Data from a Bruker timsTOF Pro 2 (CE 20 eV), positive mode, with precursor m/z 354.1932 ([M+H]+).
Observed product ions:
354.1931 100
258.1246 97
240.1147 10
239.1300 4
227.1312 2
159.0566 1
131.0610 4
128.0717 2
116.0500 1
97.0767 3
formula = C19H23N5O2
groups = primary amine, benzene ring, pyrazole
name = 1-[(2S,3S)-2-(3-{4-[(3,5-dimethyl-1H-pyrazol-1-yl)methyl]phenyl}-1,2,4-oxadiazol-5-yl)oxolan-3-yl]methanamine
smiles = Cc1cc(C)n(Cc2ccc(-c3noc(C4OCCC4CN)n3)cc2)n1
